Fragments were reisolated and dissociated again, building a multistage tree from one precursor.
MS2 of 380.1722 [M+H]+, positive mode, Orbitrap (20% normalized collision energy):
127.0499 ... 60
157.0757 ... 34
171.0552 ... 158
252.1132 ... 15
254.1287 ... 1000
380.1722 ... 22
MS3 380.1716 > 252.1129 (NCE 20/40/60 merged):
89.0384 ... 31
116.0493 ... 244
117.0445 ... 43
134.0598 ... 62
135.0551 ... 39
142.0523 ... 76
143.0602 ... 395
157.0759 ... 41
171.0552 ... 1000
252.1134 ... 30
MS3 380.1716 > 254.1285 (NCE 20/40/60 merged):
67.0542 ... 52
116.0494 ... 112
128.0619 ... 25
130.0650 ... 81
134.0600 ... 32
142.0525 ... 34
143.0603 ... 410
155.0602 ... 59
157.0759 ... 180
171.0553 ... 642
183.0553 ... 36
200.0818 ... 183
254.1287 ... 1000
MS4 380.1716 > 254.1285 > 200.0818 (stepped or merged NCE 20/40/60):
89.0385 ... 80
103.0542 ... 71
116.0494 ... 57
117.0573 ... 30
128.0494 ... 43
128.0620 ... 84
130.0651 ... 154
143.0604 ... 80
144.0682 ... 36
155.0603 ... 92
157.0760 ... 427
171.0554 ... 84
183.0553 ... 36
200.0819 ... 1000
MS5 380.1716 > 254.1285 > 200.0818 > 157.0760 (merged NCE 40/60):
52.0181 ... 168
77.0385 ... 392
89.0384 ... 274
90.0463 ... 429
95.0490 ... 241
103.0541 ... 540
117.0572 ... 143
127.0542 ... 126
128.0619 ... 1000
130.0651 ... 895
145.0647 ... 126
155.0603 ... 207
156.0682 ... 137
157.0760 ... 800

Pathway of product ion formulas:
C20H22N5O3+ -(C5H8N2O2)-> C15H14N3O+
C20H22N5O3+ -(C5H6N2O2)-> C15H16N3O+ -(C4H6)-> C11H10N3O+ -(CHNO)-> C10H9N2+
1. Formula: C20H21N5O3
2. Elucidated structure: c1c(C(=O)N2CCC(Oc3ncc(OC)cn3)CC2)cccc1-n1cccn1
3. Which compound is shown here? 5-methoxy-2-({1-[3-(1H-pyrazol-1-yl)benzoyl]piperidin-4-yl}oxy)pyrimidine
